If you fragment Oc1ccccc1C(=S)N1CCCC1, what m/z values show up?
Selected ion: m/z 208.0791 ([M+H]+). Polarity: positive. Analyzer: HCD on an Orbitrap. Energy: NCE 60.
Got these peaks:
<peaks>
ion at 137.005, 100
ion at 71.990, 51
ion at 109.010, 29
ion at 55.054, 20
ion at 114.037, 14
ion at 72.081, 12
ion at 65.038, 4
</peaks>
